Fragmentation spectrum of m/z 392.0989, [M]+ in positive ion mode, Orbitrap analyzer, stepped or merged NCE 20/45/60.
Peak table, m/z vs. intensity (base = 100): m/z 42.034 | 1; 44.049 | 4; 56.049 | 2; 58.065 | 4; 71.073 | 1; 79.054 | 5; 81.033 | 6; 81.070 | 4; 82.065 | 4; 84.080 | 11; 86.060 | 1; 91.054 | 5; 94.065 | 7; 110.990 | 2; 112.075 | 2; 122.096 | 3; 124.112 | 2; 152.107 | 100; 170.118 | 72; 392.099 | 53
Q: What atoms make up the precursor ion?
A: C19H22NO4S2+
Q: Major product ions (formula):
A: 170.118 C9H16NO2+; 152.107 C9H14NO+; 84.080 C5H10N+
Q: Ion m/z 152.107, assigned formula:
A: C9H14NO+
Q: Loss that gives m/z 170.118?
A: C10H6O2S2
Q: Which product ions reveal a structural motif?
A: 84.080 = tetrahydropyridinium (piperidine type)
Q: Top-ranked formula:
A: C19H22NO4S2+
Q: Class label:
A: Organoheterocyclic compounds > Oxazinanes > Morpholines
Q: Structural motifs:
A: ester; alcohol; quaternary ammonium; piperidine; morpholine; pyrrolidine; thiophene
Q: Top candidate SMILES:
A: c1ccc(C(O)(C(=O)OC2CC3C4OC4C(C2)[N+]3(C)C)c2cccs2)s1
Q: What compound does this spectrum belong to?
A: Tiotropium
